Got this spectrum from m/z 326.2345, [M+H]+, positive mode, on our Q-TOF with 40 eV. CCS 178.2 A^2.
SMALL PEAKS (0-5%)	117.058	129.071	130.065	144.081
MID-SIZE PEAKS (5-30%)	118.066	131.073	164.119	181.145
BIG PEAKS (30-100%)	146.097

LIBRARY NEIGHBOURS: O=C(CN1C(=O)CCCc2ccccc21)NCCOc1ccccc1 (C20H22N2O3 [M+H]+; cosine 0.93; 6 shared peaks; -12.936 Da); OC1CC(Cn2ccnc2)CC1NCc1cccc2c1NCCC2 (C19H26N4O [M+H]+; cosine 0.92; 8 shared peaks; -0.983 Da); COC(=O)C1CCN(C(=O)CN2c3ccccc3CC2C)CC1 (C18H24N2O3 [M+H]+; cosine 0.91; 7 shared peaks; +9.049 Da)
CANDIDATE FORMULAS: C19H27N5 (+1.8 ppm), C15H32FNO5 (+2.4 ppm), C11H31N7O2S (+3.8 ppm), C18H32ClN3 (-3.9 ppm), C18H31NO4 (+5.9 ppm); 13 CHNOPSFCl formulas within 10 ppm
FORMULA: C19H27N5
SMILES: CC(C)c1nnc2n1CC(NC1CCCNc3ccccc31)CC2
